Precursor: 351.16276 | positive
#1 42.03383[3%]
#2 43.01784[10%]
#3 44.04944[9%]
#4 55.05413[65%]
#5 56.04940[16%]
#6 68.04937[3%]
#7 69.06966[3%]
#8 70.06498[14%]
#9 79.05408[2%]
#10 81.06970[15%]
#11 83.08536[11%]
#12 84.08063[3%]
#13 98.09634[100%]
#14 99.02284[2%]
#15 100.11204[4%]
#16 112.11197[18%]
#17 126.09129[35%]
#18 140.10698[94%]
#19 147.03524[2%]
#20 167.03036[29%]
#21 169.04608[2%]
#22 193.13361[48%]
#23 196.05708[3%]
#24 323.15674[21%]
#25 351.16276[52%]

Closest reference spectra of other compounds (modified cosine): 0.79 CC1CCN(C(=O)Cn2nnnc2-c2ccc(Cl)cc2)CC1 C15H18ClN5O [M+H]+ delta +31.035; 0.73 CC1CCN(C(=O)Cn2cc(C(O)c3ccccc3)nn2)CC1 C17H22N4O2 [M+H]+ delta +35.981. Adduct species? [M+H]+. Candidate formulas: C17H20F2N4O2 (+0.1 ppm), C22H23ClN2 (+1.4 ppm), C16H27FO5S (-2.4 ppm), C20H27FS2 (+4.7 ppm); 31 CHNOPSFCl formulas within 5 ppm. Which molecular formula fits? C17H20F2N4O2. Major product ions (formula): 140.10698 C8H14NO+, 98.09634 C6H12N+, 55.05413 C4H7+. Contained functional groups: amide; benzene ring; piperidine; aryl fluoride. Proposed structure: c1(COc2cc(F)cc(F)c2)cn(CC(=O)N2CCCCC2C)nn1. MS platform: Orbitrap ID-X, MSn scans merged into one pseudo-MS2. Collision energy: stepped or merged NCE 15/20/30/40/60.
